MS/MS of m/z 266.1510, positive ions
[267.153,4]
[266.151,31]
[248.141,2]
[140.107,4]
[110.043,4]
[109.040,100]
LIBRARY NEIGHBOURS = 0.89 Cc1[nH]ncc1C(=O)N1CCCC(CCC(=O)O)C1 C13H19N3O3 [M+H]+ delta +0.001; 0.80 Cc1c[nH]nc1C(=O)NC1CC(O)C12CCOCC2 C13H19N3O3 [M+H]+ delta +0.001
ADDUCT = [M+H]+
NEUTRAL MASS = 265.1426
FORMULA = C13H19N3O3
RDBE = 6
GROUPS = carboxylic acid; amide; piperidine; pyrazole
SMILES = Cn1cc(C(=O)N2CCCC(CCC(=O)O)C2)cn1
INSTRUMENT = Bruker timsTOF Pro 2
COLLISION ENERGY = 20 eV
